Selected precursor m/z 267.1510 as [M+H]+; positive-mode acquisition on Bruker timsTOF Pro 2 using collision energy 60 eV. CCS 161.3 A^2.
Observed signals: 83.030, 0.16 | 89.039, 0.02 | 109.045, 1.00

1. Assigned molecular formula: C14H19FN2O2
2. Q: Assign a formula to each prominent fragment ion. 109.045 C7H6F+
3. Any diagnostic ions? 109.045 = fluorobenzyl
4. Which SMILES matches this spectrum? c1(F)cccc(CNCC2(C(N)=O)CCOCC2)c1
